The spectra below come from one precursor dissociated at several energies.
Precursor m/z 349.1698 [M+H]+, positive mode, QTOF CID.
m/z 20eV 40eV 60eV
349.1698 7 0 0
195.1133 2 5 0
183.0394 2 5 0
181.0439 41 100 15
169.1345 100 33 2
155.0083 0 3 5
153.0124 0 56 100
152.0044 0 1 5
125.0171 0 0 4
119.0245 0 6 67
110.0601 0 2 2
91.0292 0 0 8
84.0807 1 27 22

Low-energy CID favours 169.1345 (C9H17N2O+), whereas high-energy CID favours 153.0124 (C6H5N2OS+).
Question: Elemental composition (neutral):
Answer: C17H24N4O2S
Question: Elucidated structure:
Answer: CCSc1ccc(NC(=O)N2CCCC(N3CCCC3=O)C2)cn1
Question: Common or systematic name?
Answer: N-[6-(ethylsulfanyl)pyridin-3-yl]-3-(2-oxopyrrolidin-1-yl)piperidine-1-carboxamide
